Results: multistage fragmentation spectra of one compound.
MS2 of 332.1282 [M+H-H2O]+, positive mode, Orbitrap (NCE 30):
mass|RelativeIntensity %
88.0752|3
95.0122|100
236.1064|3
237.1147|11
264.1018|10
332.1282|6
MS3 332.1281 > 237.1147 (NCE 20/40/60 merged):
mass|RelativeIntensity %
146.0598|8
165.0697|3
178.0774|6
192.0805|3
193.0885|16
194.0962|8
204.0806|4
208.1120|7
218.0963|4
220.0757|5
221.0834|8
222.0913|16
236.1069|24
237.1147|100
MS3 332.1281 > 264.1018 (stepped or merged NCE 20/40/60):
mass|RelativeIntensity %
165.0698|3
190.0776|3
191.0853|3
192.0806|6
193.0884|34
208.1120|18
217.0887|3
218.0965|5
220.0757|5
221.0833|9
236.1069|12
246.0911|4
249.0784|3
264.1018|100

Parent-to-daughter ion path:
C21H18NO3+ -(C5H3O2)-> C16H15NO+
C21H18NO3+ -(C4H4O)-> C17H14NO2+
FORMULA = C21H19NO4
SMILES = O=C(c1ccc(C)cc1)C(C)Oc1cccc(NC(=O)c2ccco2)c1
